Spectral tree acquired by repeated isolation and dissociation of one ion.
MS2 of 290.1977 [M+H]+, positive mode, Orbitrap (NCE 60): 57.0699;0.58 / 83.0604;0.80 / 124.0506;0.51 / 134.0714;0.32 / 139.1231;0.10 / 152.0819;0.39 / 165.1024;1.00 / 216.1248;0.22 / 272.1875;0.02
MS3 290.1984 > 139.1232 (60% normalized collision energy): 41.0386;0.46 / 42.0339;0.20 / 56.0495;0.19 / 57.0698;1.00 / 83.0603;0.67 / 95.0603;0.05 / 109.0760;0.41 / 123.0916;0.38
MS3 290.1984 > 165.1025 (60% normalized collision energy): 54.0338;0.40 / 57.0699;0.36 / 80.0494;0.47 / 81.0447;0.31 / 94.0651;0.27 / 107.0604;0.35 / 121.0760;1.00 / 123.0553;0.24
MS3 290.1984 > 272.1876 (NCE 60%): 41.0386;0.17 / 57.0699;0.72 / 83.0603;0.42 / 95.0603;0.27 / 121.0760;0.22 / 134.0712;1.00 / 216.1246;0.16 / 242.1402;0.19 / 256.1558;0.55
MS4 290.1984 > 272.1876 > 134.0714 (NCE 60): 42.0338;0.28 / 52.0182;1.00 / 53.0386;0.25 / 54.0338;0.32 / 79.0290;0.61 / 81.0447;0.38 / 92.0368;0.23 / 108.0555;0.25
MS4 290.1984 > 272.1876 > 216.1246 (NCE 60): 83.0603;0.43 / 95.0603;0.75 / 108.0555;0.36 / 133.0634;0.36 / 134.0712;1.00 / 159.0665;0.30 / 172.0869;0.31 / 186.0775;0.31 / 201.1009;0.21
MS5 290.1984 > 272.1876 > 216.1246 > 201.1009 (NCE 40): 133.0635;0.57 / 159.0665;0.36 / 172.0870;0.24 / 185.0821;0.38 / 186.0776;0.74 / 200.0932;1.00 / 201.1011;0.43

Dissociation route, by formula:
C15H24N5O+ -(C7H9N3O)-> C8H15N2+
C15H24N5O+ -(C6H11N3)-> C9H13N2O+
C15H24N5O+ -(H2O)-> C15H22N5+ -(C8H14N2)-> C7H8N3+
C15H24N5O+ -(H2O)-> C15H22N5+ -(C4H8)-> C11H14N5+ -(CH3)-> C10H11N5+
Elemental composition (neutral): C15H23N5O. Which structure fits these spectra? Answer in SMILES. CCc1[nH]nc(NC(=O)c2cc(C(C)(C)C)nn2C)c1C.
